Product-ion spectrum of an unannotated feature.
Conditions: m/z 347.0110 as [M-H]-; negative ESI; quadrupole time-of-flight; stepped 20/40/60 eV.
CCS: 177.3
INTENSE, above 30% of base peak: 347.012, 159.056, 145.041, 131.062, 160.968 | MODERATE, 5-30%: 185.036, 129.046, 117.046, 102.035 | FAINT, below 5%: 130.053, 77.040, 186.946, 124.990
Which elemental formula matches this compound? C15H10Cl2N4O2
Compound: N-(4,5-dichloropyridin-2-yl)-2-(2-oxo-1,2-dihydroquinoxalin-1-yl)acetamide
Structure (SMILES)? O=C(Cn1c(=O)cnc2ccccc21)Nc1cc(Cl)c(Cl)cn1
